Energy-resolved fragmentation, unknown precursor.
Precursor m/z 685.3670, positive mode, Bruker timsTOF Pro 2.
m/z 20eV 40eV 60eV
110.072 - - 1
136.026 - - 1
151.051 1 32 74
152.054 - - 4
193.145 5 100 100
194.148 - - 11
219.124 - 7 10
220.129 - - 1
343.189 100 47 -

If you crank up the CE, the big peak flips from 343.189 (C17H23N6O2+) to 193.145 (C10H17N4+).
Adduct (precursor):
[2M+H]+
From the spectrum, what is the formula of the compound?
C17H22N6O2
Annotated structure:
COc1ccc(NC(=O)N2CCC(c3nnc4n3CCC4)CC2)cn1
